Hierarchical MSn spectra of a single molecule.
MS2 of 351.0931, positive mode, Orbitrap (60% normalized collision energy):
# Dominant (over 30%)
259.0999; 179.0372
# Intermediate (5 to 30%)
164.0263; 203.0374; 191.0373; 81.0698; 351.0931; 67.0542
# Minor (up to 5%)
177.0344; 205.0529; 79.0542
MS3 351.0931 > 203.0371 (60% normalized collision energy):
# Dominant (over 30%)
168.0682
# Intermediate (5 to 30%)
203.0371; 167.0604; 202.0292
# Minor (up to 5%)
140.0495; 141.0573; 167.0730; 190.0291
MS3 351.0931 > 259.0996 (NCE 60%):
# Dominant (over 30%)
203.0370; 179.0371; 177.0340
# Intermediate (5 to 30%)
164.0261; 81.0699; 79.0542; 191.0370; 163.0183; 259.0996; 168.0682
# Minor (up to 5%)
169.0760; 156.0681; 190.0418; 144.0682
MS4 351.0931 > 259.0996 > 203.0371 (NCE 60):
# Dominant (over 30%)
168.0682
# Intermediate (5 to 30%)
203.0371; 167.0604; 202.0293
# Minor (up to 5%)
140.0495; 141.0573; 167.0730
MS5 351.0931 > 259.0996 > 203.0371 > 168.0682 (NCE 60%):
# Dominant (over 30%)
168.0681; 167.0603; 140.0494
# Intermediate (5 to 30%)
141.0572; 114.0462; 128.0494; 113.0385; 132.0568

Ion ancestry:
C17H20ClN2O2S+ -(C6H12O2S)-> C11H8ClN2+
C17H20ClN2O2S+ -(C2H4O2S)-> C15H16ClN2+ -(C4H8)-> C11H8ClN2+ -(Cl)-> C11H8N2+
1. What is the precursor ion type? [M+H]+
2. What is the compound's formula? C17H19ClN2O2S
3. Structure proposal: c1c(Cl)ccc2c(N3CCCC4(CCS(=O)(=O)C4)C3)ccnc12
